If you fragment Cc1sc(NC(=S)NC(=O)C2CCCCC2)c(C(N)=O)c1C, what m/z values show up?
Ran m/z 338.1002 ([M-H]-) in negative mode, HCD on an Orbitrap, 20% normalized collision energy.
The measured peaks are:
s, over 30%: 169.0443 [C7H9N2OS-] / 194.0396 / 211.0009 [C8H7N2OS2-] / 338.1014 [C15H20N3O2S2-]
m, 5 to 30%: 57.9755 [CNS-] / 126.0383 [C6H8NS-] / 135.0565 / 279.1180 / 304.1133
w, up to 5%: 126.0924 [C7H12NO-]
